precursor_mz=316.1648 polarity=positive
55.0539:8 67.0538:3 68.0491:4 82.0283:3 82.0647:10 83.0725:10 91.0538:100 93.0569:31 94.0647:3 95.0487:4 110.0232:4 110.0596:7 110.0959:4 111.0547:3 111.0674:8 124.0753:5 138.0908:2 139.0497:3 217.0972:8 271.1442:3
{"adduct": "[M+H]+", "formula": "C17H21N3O3", "class": "Amino acids, peptides, and analogues", "smiles": "NC(=O)C1CCN(C2CC(=O)N(Cc3ccccc3)C2=O)CC1", "instrument": "Orbitrap ID-X", "collision_energy": "NCE 60%"}
